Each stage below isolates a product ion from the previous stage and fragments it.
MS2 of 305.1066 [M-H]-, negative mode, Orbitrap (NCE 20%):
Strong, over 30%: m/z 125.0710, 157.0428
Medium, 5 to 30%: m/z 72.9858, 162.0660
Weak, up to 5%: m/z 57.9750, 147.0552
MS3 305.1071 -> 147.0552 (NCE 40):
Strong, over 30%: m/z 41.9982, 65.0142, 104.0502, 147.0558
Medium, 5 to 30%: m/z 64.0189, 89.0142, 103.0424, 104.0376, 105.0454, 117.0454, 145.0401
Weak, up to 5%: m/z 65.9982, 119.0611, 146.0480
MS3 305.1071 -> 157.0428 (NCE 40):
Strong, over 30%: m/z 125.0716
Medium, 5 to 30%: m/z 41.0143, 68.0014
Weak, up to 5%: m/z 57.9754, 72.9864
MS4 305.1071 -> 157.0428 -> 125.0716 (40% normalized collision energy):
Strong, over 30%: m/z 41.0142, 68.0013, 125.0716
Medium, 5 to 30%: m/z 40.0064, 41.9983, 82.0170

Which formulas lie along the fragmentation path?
C14H17N4O2S- -(C6H10N2OS)-> C8H7N2O-
Formula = C14H18N4O2S
Smiles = Cc1cc(C)n(NC(=S)NC(=O)CC(C)C)c(=O)c1C#N
Name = N-(3-cyano-4,6-dimethyl-2-oxo-1(2H)-pyridinyl)-N'-(3-methylbutanoyl)thiourea
